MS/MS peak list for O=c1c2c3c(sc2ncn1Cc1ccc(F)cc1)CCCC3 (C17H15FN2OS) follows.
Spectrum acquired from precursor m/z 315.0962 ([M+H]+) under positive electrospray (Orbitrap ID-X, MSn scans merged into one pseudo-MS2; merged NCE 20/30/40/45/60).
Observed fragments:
No.	m/z	intensidade
1	109.0445	100
2	83.0290	42
3	315.0962	36
4	57.0134	20
5	63.0228	10
6	205.0429	8
7	59.0291	7
8	89.0385	4
9	133.0105	3
10	161.0054	2
